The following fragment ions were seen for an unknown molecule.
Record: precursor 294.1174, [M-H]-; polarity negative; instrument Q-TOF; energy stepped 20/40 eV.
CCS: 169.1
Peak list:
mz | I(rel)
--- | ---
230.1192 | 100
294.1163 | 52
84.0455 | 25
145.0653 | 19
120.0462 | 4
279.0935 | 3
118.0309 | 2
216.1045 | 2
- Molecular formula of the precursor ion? C15H20NO3S-
- Based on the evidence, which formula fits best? C15H21NO3S
- Which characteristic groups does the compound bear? amide, benzene ring
- Structure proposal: CC(CS(C)=O)C(=O)NC1CCCOc2ccccc21
